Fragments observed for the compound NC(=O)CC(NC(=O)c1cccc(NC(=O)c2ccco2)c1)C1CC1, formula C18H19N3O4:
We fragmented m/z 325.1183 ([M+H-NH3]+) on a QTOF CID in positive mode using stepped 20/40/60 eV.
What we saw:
214.050 100
95.013 24
283.109 18
95.050 15
186.056 14
130.066 13
158.061 11
67.054 7
231.077 7
103.055 4
115.055 3
131.050 3
65.039 2
168.045 2
325.118 2
Ion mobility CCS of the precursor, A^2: 179.1
